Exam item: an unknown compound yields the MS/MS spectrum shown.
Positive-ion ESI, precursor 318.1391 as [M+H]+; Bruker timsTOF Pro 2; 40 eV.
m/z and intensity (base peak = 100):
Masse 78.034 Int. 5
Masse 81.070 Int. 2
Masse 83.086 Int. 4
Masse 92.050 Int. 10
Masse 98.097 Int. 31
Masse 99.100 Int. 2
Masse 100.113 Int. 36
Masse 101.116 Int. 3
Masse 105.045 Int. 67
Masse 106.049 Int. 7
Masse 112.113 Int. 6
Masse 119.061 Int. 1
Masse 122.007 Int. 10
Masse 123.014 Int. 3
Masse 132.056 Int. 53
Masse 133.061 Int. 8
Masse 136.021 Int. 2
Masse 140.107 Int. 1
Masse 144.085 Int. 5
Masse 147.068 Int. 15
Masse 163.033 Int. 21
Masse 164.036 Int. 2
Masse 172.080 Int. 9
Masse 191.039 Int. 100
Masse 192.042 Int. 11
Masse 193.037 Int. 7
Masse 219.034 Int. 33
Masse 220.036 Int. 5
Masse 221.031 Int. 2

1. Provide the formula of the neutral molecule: C15H19N5OS
2. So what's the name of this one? 1-(2-methylpiperidin-1-yl)-2-{[5-(pyridin-2-yl)-1H-1,2,4-triazol-3-yl]sulfanyl}ethan-1-one
3. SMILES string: CC1CCCCN1C(=O)CSc1n[nH]c(-c2ccccn2)n1
